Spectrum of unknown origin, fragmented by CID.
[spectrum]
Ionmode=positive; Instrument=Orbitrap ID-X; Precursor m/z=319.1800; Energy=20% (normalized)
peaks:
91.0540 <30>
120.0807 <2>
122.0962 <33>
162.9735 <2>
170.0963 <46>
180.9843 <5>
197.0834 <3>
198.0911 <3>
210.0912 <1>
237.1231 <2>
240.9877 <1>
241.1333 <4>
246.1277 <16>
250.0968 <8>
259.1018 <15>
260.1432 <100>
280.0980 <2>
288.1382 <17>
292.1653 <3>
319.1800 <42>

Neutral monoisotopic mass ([M+H]+): 319.1800 - 1.0073 = 318.1727 Da
Neutral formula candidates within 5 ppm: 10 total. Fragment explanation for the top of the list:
C11H20F2N8O -0.3 ppm, 87%
C13H26N4O3S +0.5 ppm, 62%
C13H23F5N2O -1.0 ppm, 45%
C21H22N2O -1.5 ppm, 87%
C14H19FN8 +3.3 ppm, 77%
Equal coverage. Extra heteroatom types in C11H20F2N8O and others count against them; C21H22N2O stands (-1.5 ppm, RDBE 12).
Formulas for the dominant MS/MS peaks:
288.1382 C20H18NO+, loss of methylamine (CH5N)
241.1333 C15H17N2O+, loss of benzene (C6H6)
198.0911 C13H12NO+, loss of C8H11N
197.0834 C13H11NO+, loss of C8H12N
170.0963 C12H12N+, loss of C9H11NO
122.0962 C8H12N+, loss of C13H11NO
91.0540 C7H7+, loss of C14H16N2O; benzyl/tropylium
Annotated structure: N-benzyl-N-methyl-2-[1-(4-methylphenyl)-1H-pyrrol-2-yl]acetamide (C21H22N2O), c1(C)ccc(-n2cccc2CC(=O)N(C)Cc2ccccc2)cc1
